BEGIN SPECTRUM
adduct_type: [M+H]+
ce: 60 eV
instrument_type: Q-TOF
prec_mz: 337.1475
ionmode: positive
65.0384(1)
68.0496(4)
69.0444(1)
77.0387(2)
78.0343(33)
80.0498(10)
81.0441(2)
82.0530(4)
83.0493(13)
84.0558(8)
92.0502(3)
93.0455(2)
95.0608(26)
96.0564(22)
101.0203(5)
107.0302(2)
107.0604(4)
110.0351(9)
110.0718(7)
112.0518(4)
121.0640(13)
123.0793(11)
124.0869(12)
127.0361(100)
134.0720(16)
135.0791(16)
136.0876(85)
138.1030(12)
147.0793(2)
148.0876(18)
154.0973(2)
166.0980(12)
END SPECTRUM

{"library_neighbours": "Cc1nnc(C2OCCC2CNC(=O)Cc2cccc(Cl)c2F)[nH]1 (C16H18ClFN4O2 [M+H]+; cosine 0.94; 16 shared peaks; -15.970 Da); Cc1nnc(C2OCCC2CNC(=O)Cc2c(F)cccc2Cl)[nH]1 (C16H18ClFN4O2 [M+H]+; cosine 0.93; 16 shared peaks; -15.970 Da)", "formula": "C16H18F2N4O2", "fragments": "127.0361 C7H5F2+, 83.0493 C5H7O+, 78.0343 C5H4N+", "smiles": "Cc1nnc(C2OCCC2CNC(=O)Cc2ccc(F)cc2F)[nH]1"}
